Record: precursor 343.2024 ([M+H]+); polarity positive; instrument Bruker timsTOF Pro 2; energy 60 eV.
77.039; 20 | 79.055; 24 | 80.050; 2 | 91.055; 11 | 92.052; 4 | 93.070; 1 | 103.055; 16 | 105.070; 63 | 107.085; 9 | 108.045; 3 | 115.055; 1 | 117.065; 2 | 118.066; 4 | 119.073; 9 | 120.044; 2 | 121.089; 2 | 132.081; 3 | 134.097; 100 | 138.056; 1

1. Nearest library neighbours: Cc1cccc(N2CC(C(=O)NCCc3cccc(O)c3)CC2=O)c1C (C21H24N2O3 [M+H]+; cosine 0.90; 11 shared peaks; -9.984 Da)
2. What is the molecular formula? C20H26N2O3
3. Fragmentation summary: 134.097 C9H12N+, 119.073 C8H9N+, 118.066 C8H8N+, 107.085 C8H11+, 105.070 C8H9+, 103.055 C8H7+, 91.055 C7H7+, 77.039 C6H5+
4. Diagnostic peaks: 77.039 = phenyl
5. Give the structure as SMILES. O(CC)c1ccc(NC(=O)CNc2cc(C)ccc2C)cc1OCC
